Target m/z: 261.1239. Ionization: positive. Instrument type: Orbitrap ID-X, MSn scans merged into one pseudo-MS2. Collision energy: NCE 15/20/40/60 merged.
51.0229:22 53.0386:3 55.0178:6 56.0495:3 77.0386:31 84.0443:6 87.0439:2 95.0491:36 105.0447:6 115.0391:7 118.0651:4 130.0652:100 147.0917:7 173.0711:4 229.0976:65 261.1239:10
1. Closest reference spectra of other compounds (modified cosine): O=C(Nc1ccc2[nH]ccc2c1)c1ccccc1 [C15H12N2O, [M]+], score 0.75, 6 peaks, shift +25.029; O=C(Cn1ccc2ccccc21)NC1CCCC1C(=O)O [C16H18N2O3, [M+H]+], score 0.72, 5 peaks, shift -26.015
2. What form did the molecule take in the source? [M+H]+
3. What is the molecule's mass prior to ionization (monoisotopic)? 260.1161
4. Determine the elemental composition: C14H16N2O3
5. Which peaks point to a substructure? 77.0386 = phenyl
6. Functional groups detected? ester; amide; methoxy; benzene ring
7. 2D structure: COC(=O)CCC(=O)N1CCC(c2ccccc2)=N1
